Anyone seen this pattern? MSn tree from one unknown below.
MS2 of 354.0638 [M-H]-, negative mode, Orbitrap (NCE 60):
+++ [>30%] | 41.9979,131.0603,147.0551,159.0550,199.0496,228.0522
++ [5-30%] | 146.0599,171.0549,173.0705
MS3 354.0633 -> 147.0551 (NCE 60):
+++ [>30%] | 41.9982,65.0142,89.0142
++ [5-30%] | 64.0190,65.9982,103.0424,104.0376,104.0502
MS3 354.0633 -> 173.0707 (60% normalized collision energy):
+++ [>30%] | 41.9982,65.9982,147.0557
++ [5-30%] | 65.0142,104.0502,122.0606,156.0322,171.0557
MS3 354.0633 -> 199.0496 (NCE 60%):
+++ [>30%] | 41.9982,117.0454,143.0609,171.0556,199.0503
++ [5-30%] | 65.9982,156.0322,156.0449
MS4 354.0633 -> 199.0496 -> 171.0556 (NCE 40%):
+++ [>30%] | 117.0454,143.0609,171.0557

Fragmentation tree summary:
C18H13ClN3O3- -(C8H4ClNO2)-> C10H9N2O-
Formula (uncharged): C18H14ClN3O3. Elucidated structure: Cc1cc(C)c2c3c(oc2n1)C(=O)N(c1cccc(Cl)c1)CC(=O)N3.
